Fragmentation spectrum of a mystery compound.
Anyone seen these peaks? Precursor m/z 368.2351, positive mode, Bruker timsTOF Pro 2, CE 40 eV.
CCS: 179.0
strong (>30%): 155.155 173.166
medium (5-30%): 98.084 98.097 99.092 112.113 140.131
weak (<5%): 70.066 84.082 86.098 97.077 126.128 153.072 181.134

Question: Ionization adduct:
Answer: [M+H]+
Question: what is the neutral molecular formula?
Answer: C19H30FN3O3
Question: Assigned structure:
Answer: COc1ccc(CCNC(=O)N2CCN(CC(C)(C)O)CC2C)cc1F
